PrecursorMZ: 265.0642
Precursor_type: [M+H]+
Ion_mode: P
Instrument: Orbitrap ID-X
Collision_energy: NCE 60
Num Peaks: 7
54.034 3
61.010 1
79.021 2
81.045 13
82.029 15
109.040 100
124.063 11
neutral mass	264.0569
formula	C12H12N2O3S
fragments	124.063 C6H8N2O+; 109.040 C5H5N2O+; 81.045 C4H5N2+
groups	methoxy, sulfonamide, benzene ring, pyridine
smiles	COc1ccc(NS(=O)(=O)c2ccccc2)cn1
